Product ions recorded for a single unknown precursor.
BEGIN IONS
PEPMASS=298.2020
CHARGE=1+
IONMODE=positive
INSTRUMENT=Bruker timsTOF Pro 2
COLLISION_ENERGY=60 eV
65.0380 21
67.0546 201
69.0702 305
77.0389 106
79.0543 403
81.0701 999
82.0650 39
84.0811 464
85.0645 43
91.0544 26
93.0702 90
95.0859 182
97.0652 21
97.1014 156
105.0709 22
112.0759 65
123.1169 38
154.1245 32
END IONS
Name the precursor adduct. [M+H]+. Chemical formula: C16H27NO4. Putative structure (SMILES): CC(C)(CC1CCOCC1)C(=O)N1CCCC(C(=O)O)C1. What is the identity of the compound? 1-[2,2-dimethyl-3-(oxan-4-yl)propanoyl]piperidine-3-carboxylic acid.
